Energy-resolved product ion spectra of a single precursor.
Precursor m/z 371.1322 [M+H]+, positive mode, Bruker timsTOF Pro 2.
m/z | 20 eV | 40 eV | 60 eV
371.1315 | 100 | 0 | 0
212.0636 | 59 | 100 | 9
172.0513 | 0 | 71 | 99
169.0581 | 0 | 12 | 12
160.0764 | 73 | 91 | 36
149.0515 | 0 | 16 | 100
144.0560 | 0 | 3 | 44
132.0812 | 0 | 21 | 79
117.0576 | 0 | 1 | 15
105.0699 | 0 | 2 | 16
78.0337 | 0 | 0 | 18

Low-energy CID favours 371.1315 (C19H17F2N4O2+), whereas high-energy CID favours 149.0515 (C8H6FN2+).
1. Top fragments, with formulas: 212.0636 C9H8F2N3O+; 169.0581 C8H7F2N2+; 149.0515 C8H6FN2+; 144.0560 C8H6N3+; 132.0812 C9H10N+; 105.0699 C8H9+
2. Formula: C19H16F2N4O2
3. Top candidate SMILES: c1c(C(C)NC(=O)c2c(C(F)F)nc3ccccn23)ccc2c1CC(=O)N2
